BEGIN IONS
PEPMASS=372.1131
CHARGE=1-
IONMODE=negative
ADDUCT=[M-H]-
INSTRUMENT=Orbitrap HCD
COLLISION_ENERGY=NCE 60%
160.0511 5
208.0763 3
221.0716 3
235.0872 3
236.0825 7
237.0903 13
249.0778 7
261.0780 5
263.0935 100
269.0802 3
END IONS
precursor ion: C17H18N5O3S-
formula: C17H19N5O3S
groups: sulfonamide, benzene ring, pyrazole, pyrimidine
smiles: CN(C)S(=O)(=O)N1CCc2c(nc3cc(-c4ccccc4)[nH]n3c2=O)C1
name: N~6~,N~6~-DIMETHYL-9-OXO-2-PHENYL-5,7,8,9-TETRAHYDROPYRAZOLO[1,5-A]PYRIDO[3,4-D]PYRIMIDINE-6(1H)-SULFONAMIDE
